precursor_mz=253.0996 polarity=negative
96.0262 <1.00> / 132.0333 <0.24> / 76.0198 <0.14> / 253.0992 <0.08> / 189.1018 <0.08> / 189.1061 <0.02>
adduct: [M-H]-
candidate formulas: C12H15FN2O3 (+0.8 ppm), C9H20Cl2N4 (+1.5 ppm), C6H16FN6O2P (+4.9 ppm), C15H14N2O2 (+5.3 ppm), C10H12F2N6 (-9.0 ppm); 19 CHNOPSFCl formulas within 10 ppm
formula: C12H15FN2O3
fragments: 189.1018 C11H13N2O-, 132.0333 C7H4N2O-, 96.0262 C5H3FN-, 76.0198 C5H2N-
smiles: O=C(NC(C(=O)O)C(C)CC)c1ccncc1F
instrument: Bruker timsTOF Pro 2
collision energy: 20/40/60 eV combined
ccs: 158.5
